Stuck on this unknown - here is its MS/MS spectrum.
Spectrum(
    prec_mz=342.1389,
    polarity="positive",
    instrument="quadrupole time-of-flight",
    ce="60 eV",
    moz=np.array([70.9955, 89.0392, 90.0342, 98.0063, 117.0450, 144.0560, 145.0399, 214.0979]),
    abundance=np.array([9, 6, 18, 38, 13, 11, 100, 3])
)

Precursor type [M+H]+; M(neutral) = 342.1389 - 1.0073 = 341.1316 Da.
Within 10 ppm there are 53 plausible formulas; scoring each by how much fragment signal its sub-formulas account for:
C14H20FN5O2S -1.6 ppm, 100%
C17H19N5OS +1.7 ppm, 100%
C15H24N3O2PS -3.1 ppm, 100%
C16H24ClN3OS -3.6 ppm, 99%
C14H17F2N5O3 +4.9 ppm, 100%
Coverage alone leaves C17H19N5OS and C14H17F2N5O3 tied. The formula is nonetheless C17H19N5OS (+1.7 ppm, RDBE 11).
MS2 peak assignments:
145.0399 C8H5N2O+, loss of C9H15N3S
144.0560 C8H6N3+, loss of C9H14N2OS
117.0450 C7H5N2+, loss of C10H15N3OS
98.0063 C4H4NS+, loss of C13H16N4O
Suggested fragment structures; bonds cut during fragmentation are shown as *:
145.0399 *C(=O)c1n[nH]c2ccccc12
117.0450 *c1n[nH]c2ccccc12
98.0063 *Cc1cscn1
Annotation: O=C(c1n[nH]c2ccccc12)N1CCCN(Cc2cscn2)CC1, C17H19N5OS
